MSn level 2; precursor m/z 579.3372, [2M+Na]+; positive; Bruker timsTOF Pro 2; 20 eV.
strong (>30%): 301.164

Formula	C14H22N4O2
Fragments	301.164 C14H22N4NaO2+
